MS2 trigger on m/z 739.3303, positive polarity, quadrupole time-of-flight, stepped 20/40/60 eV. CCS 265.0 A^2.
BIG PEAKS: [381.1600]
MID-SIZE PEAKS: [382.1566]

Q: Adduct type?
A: [2M+Na]+
Q: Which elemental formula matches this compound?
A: C20H23FN2O3
